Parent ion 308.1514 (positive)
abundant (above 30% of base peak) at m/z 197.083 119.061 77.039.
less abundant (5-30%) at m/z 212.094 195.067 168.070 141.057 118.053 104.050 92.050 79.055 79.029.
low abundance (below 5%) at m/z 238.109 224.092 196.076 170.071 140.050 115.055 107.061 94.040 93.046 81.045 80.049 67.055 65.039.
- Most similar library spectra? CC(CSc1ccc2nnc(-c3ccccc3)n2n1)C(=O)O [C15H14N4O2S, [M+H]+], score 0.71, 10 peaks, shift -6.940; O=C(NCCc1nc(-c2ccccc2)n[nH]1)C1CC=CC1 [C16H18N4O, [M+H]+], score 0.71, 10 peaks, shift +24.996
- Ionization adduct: [M+H]+
- Neutral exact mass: 307.1433
- Molecular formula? C17H17N5O
- What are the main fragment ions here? 212.094 C11H10N5+; 197.083 C11H9N4+; 77.039 C6H5+
- Which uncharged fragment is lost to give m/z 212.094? C6H8O
- What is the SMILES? c1ccc(-c2nnc3ccc(NC4CC5CCC4O5)nn23)cc1
- Instrument: Bruker timsTOF Pro 2
- Energy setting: 60 eV
- CCS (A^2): 172.2
